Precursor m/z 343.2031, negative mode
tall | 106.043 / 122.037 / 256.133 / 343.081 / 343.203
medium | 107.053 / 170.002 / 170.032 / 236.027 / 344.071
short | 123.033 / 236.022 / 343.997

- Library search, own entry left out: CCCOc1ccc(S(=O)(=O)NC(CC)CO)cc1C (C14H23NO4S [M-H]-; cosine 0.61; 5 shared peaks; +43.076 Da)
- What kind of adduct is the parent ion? [M-H]-
- Candidate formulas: C20H28N2O3 (+1.1 ppm), C15H31F3N2OS (-1.6 ppm), C10H26F2N8O3 (+2.3 ppm), C14H29N6O2P (+4.1 ppm), C19H33ClO3 (-4.2 ppm); 26 CHNOPSFCl formulas within 10 ppm
- Suggest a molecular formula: C20H28N2O3
- Assign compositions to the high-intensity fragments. 256.133 C16H18NO2-, 123.033 C6H5NO2-, 122.037 C7H6O2-, 106.043 C7H6O-
- What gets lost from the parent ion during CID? C4H9NO (morpholine) to 256.133
- Which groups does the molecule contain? amide, benzene ring, morpholine
- Putative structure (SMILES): O=C(CCC(=O)N1CCOCC1)NC(c1ccccc1)C1CCCC1
- Annotated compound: N-[cyclopentyl(phenyl)methyl]-4-(morpholin-4-yl)-4-oxobutanamide
- MS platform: Bruker timsTOF Pro 2
- Energy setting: stepped 20/40/60 eV
- Collision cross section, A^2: 185.4
